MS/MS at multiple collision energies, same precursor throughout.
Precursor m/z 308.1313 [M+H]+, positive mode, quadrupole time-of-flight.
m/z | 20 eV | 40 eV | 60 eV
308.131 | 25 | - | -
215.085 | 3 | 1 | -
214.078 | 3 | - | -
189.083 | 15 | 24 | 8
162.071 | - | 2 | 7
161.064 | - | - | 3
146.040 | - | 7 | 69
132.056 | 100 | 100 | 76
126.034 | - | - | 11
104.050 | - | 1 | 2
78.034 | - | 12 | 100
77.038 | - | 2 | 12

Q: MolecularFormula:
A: C17H14FN5
Q: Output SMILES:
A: c1(N(C)Cc2nnc3ccccn23)ccc2ccc(F)cc2n1
